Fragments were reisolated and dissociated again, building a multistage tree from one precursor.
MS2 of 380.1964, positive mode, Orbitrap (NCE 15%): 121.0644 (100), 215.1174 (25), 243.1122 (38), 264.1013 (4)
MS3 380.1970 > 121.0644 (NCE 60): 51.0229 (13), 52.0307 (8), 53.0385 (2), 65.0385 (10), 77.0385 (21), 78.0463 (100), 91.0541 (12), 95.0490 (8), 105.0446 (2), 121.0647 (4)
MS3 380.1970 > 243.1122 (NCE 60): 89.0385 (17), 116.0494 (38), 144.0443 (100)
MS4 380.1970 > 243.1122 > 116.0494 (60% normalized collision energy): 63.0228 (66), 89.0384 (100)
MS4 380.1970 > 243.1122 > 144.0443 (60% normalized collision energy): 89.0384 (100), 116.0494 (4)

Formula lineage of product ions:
C22H26N3O3+ -(C14H17N3O2)-> C8H9O+
C22H26N3O3+ -(C8H11NO)-> C14H15N2O2+ -(C6H9NO2)-> C8H6N+
C22H26N3O3+ -(C8H11NO)-> C14H15N2O2+ -(C5H9NO)-> C9H6NO+
Adduct: [M+H]+
Formula: C22H25N3O3
Smiles: COc1ccc(CNC(=O)C(NC(=O)c2cc3ccccc3[nH]2)C(C)C)cc1
Name: EiM08-08769
